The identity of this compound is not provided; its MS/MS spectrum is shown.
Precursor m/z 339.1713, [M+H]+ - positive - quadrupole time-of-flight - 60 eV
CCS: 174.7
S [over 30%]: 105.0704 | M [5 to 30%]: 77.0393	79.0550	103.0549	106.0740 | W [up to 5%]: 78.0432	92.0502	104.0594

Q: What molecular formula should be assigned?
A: C20H22N2O3
Q: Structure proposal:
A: c1ccnc(CN(Cc2ccccc2C)C(=O)C2CC(C(=O)O)C2)c1
